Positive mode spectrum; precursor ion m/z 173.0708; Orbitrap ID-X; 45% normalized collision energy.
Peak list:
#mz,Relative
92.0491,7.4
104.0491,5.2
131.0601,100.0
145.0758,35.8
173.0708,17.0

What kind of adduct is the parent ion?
[M+H-H2O]+
What's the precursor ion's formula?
C10H9N2O+
Which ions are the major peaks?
145.0758 C9H9N2+; 131.0601 C8H7N2+
Based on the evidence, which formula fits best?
C10H10N2O2
Functional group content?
carboxylic acid, benzene ring, imidazole
Canonical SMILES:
O=C(O)CCc1nc2ccccc2[nH]1
Q: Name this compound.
Procodazole
